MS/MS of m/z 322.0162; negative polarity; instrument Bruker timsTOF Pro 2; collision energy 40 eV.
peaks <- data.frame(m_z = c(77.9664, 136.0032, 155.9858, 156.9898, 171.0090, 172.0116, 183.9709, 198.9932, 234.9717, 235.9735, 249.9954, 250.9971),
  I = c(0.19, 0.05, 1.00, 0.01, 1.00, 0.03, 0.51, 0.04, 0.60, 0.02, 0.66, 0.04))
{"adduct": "[M-H]-", "formula": "C11H14ClNO6S", "smiles": "COc1cc(Cl)c(S(=O)(=O)NCCC(=O)O)cc1OC", "name": "3-(2-chloro-4,5-dimethoxybenzenesulfonamido)propanoic acid"}
